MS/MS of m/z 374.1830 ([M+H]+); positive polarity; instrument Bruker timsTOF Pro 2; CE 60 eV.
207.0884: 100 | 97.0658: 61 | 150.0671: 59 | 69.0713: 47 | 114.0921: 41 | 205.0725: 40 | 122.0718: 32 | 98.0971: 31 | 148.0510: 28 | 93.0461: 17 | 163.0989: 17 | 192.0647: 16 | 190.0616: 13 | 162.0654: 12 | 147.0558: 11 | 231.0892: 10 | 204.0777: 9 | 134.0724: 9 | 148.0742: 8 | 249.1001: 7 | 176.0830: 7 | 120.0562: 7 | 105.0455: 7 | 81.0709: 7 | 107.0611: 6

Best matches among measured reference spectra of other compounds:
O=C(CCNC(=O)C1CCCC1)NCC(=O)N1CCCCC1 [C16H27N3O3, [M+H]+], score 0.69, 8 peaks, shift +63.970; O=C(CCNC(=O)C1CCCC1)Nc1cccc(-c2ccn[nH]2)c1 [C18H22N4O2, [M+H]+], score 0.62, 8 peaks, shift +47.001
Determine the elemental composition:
C18H23N5O4
Major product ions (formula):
207.0884 C9H11N4O2+; 150.0671 C7H8N3O+; 114.0921 C6H12NO+; 97.0658 C6H9O+; 69.0713 C5H9+
Q: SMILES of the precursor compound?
c12cc(NC(=O)CCNC(=O)C3CCCC3)cnc1n(C)c(=O)n(C)c2=O
